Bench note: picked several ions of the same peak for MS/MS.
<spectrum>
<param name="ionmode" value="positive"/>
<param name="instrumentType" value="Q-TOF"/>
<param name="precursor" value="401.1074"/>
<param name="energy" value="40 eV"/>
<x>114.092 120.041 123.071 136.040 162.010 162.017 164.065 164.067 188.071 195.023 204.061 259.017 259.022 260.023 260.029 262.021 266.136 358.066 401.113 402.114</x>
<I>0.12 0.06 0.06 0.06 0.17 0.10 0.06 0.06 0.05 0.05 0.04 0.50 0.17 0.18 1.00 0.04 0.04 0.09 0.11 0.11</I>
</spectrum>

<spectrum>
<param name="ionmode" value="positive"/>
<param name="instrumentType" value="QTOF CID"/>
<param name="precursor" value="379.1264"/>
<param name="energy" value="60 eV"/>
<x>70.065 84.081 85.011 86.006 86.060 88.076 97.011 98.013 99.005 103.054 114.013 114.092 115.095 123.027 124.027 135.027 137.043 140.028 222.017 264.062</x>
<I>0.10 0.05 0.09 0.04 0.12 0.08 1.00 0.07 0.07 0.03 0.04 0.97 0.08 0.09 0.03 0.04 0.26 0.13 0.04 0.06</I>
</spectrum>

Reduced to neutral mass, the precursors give 378.1182 from 401.1074 as [M+Na]+, 378.1191 from 379.1264 as [M+H]+.
FORMULA	C17H22N4O2S2
FRAGMENTS	from the [M+Na]+ precursor, 358.066 C15H17N3NaO2S2+, 260.029 C10H11N3NaS2+, 164.067 C7H11NNaO2+, 162.010 C5H5N3NaS+, 114.092 C6H12NO+
SMILES	CC(Sc1nnc(Cc2cccs2)n1C1CC1)C(=O)N1CCOCC1
